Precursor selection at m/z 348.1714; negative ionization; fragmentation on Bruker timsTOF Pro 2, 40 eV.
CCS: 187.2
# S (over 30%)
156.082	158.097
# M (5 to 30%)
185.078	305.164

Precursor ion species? [M-H]-
Theoretical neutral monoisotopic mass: 349.1790
Annotated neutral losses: CHNO (isocyanic acid) to 305.164
Which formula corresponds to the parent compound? C21H23N3O2
Name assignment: 2-[3-(1-methyl-1H-indol-3-yl)propanamido]-2-phenylpropanamide
Report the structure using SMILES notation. Cn1cc(CCC(=O)NC(C)(C(N)=O)c2ccccc2)c2ccccc21
